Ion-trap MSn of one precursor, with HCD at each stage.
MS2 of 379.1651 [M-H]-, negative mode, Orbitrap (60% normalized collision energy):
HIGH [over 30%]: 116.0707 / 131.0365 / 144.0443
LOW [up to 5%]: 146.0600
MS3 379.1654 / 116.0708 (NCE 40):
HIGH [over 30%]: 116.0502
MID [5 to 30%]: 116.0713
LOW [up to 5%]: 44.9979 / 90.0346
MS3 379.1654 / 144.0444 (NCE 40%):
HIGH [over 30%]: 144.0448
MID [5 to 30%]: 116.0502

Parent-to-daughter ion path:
C22H23N2O4-, minus C17H13NO2 gives C5H10NO2-
C22H23N2O4-, minus C13H17NO3 gives C9H6NO-
What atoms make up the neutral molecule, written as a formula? C22H24N2O4. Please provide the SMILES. CC(C)C(NC(=O)Cn1ccc2cc(OCc3ccccc3)ccc21)C(=O)O.
